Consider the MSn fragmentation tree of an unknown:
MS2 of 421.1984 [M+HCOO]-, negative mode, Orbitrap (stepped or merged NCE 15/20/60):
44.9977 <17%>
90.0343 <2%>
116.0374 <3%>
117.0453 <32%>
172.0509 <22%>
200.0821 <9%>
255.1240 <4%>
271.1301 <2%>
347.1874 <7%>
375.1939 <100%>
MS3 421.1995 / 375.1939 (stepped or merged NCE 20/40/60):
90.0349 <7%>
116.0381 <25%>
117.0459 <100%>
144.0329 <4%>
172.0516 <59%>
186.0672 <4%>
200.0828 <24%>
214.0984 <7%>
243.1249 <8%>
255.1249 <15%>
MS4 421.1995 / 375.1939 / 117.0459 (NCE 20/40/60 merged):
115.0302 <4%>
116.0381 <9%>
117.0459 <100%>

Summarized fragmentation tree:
C22H25N6O3-, minus CH2O2 gives C21H23N6O-
Formula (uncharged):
C21H24N6O
Molecular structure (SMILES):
O=C(NCC1CCN(CCc2ccccc2)C1)c1ccc(-n2cnnn2)cc1
